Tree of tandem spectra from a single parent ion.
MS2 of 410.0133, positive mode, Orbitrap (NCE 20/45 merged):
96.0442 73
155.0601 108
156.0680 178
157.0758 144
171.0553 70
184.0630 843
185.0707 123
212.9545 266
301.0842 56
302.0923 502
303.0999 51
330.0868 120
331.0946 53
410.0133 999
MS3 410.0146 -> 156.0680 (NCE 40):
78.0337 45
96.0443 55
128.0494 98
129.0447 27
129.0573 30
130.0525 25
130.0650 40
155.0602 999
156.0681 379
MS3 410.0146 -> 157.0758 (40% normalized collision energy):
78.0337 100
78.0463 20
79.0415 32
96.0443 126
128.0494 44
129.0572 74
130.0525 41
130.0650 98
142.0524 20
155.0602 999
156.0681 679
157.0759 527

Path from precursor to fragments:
C19H13BrN3O3+ -(C9H5BrNO3)-> C10H8N2+
C19H13BrN3O3+ -(C9H4BrNO3)-> C10H9N2+
Question: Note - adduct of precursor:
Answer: [M+H]+
Question: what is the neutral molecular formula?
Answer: C19H12BrN3O3
Question: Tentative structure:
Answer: Brc1cc2c(cc1C=Nc1c(-c3ccco3)nc3ccccn13)OCO2
